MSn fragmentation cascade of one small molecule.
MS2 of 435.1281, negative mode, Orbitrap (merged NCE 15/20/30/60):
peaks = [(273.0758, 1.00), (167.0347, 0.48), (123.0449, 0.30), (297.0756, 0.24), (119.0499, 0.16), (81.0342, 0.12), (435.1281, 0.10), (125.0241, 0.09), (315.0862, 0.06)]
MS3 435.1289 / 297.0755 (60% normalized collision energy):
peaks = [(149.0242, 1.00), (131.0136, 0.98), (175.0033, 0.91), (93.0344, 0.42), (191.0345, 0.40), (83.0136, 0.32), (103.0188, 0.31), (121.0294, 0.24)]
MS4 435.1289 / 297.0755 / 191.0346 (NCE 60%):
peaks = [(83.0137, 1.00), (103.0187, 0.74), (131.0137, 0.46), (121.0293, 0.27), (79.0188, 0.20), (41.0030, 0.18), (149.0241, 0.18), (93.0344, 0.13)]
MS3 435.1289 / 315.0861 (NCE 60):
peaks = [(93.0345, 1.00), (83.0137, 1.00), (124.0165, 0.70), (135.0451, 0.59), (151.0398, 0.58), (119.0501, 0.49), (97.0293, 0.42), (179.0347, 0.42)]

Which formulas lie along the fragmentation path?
C21H23O10-, minus C4H10O5 gives C17H13O5-, minus C7H6O gives C10H7O4-
C21H23O10-, minus C4H8O4 gives C17H15O6-
1. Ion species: [M-H]-
2. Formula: C21H24O10
3. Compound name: Trilobatin
4. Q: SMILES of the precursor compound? O=C(CCc1ccc(O)cc1)c1c(O)cc(OC2OC(CO)C(O)C(O)C2O)cc1O
